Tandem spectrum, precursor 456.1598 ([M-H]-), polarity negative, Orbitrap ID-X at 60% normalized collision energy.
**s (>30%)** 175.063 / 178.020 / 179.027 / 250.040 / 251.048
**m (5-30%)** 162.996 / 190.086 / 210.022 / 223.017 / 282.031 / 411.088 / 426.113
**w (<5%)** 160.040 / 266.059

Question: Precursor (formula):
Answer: C23H26N3O5S-
Question: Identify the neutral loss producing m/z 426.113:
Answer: C2H6
Question: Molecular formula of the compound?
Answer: C23H27N3O5S
Question: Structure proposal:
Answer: c1(OC)cc2c(cc1OC)CCN(Cc1nc3sc(C(=O)OCC)c(C)c3c(=O)[nH]1)C2C
